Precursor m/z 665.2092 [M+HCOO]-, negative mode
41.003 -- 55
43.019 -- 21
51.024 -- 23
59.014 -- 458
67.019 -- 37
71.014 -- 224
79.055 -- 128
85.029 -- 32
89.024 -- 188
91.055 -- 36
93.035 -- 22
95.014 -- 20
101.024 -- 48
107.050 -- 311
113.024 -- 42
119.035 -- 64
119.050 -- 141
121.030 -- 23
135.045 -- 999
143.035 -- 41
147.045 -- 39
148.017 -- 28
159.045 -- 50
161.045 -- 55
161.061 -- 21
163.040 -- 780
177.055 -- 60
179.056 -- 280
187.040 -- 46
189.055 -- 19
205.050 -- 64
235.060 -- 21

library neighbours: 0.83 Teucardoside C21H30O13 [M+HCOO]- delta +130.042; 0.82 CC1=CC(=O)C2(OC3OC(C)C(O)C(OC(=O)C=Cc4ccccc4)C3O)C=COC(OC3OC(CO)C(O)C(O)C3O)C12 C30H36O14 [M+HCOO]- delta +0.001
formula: C30H36O14
instrument: Orbitrap ID-X, MSn scans merged into one pseudo-MS2
collision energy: NCE 15/20/40/60 merged
